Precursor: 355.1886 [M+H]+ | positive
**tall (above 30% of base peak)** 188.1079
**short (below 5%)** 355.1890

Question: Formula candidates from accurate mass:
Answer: C16H31ClO6 (+1.1 ppm), C23H27FS (-1.2 ppm), C18H22N6O2 (+2.5 ppm), C11H27N6O5P (+9.2 ppm), C16H21F3N6 (+9.4 ppm); 50 CHNOPSFCl formulas within 10 ppm
Question: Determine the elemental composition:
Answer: C18H22N6O2
Question: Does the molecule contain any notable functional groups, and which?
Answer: amide, aniline nitrogen, benzene ring, piperidine
Question: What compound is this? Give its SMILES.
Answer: NC(=O)c1cn(C2CN(C(=O)c3ccc(N4CCCCC4)cc3)C2)nn1
Question: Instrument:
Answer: Bruker timsTOF Pro 2
Question: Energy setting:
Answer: 20 eV
Question: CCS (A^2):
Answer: 198.9
